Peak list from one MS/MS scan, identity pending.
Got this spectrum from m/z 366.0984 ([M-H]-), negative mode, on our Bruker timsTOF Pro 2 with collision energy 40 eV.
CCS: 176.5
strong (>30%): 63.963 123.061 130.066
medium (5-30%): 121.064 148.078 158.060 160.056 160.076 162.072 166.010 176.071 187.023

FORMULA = C18H19F2NO3S
SMILES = Cc1ccc(CS(=O)(=O)N2CC(O)CC2c2cccc(F)c2)c(F)c1
NAME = 1-[(2-fluoro-4-methylphenyl)methanesulfonyl]-5-(3-fluorophenyl)pyrrolidin-3-ol
